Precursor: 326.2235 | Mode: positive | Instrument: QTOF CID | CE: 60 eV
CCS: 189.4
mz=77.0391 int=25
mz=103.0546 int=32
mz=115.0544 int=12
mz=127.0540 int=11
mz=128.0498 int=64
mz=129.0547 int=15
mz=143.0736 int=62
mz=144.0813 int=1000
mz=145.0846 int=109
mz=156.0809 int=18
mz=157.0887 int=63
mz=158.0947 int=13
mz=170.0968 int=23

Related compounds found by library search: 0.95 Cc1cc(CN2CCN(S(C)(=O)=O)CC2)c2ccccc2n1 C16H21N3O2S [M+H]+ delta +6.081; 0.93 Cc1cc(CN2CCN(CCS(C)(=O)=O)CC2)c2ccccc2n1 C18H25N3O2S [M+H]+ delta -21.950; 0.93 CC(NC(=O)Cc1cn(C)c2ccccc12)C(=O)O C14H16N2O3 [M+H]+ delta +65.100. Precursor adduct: [M+H]+. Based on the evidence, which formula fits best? C20H27N3O. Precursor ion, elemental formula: C20H28N3O+. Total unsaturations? 9. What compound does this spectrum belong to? 2,2-dimethyl-1-{4-[(2-methylquinolin-4-yl)methyl]piperazin-1-yl}propan-1-one. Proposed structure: Cc1cc(CN2CCN(C(=O)C(C)(C)C)CC2)c2ccccc2n1.
